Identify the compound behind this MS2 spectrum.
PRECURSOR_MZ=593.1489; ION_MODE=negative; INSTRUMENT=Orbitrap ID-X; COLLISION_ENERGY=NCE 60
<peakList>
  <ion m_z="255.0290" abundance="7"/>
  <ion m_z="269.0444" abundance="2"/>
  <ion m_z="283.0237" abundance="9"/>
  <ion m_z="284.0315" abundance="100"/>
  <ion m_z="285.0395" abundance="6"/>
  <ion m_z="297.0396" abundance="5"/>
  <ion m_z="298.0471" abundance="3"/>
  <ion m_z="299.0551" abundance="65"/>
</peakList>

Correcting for [M-H]-, the parent compound comes out at 593.1489 + 1.0073 = 594.1562 Da.
Candidate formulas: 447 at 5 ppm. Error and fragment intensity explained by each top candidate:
C29H24F2N4O8 -0.1 ppm, 100%
C25H20F6N8O3 -0.1 ppm, 100%
C31H30O10S +0.4 ppm, 100%
C27H30O15 -3.9 ppm, 100%
Coverage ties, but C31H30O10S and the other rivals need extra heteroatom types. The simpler C27H30O15 is right (-3.9 ppm; RDBE 13).
Fragment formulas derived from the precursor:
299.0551 C16H11O6-, loss of C11H18O9
297.0396 C16H9O6-, loss of C11H20O9
285.0395 C15H9O6-, loss of C12H20O9
284.0315 C15H8O6-, loss of C12H21O9
283.0237 C15H7O6-, loss of C12H22O9
255.0290 C14H7O5-, loss of C13H22O10
Which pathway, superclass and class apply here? Shikimates and Phenylpropanoids > Flavonoids
Taken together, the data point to 3'-Methoxyapiin (C27H30O15; O(C)c1cc(-c2cc(=O)c3c(O)cc(OC4OC(CO)C(O)C(O)C4OC4OCC(O)(CO)C4O)cc3o2)ccc1O).
